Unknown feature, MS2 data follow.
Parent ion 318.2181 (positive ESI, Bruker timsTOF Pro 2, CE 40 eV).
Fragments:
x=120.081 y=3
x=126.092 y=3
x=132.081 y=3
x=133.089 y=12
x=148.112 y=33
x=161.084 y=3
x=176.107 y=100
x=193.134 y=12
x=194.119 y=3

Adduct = [M+H]+
Neutral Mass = 317.2103
Fragments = 193.134 C11H17N2O+, 176.107 C11H14NO+, 161.084 C10H11NO+, 148.112 C10H14N+, 133.089 C9H11N+
Formula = C18H27N3O2
Groups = amide; lactam; pyridine
Smiles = CC(C)c1ccc(C(=O)NC2CCC(=O)NC2(C)C)c(CC)n1
